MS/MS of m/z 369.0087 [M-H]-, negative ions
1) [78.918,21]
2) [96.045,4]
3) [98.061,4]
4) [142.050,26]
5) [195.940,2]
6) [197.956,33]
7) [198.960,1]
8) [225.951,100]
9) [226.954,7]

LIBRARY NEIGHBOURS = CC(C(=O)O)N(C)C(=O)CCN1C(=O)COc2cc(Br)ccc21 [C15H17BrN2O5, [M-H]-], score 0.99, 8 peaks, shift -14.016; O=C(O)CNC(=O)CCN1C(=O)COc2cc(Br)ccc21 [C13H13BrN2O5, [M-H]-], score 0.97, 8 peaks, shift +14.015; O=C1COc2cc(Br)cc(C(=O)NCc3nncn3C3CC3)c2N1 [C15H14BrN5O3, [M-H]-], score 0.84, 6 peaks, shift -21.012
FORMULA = C14H15BrN2O5
RDBE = 8
SMILES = CN(CC(=O)O)C(=O)CCN1C(=O)COc2cc(Br)ccc21
NAME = 2-[3-(7-bromo-3-oxo-3,4-dihydro-2H-1,4-benzoxazin-4-yl)-N-methylpropanamido]acetic acid
INSTRUMENT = Bruker timsTOF Pro 2
COLLISION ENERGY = stepped 20/40/60 eV
CCS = 173.0
